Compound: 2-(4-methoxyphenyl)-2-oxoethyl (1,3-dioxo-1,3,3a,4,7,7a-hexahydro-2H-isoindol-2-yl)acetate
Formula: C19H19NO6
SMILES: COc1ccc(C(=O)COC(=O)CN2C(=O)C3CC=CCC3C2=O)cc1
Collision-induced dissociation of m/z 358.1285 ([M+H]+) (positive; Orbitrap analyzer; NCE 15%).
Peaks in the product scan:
abundant at m/z 192.0654 [C10H10NO3+]	182.0812 [C9H12NO3+]	164.0706 [C9H10NO2+].
less abundant at m/z 358.1283 [C19H20NO6+].
